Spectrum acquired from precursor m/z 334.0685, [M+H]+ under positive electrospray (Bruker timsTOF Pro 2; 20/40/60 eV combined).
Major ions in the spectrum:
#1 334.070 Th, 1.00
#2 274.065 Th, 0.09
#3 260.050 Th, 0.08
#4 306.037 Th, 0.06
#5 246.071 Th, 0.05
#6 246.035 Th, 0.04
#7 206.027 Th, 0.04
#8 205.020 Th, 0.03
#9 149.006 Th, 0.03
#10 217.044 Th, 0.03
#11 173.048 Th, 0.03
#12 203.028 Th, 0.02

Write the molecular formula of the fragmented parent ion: C15H16N3O2S2+. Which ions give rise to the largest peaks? 306.037 C13H12N3O2S2+; 274.065 C13H12N3O2S+; 260.050 C12H10N3O2S+; 246.071 C12H12N3OS+; 217.044 C11H9N2OS+. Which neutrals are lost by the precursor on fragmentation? C2H4 (ethylene) to 306.037. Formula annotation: C15H15N3O2S2. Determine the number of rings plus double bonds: 10. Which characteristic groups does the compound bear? lactam; aniline nitrogen; thioether; benzene ring; thiazole. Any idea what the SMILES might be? O=C1COc2ccc(-c3csc(N4CCSCC4)n3)cc2N1.
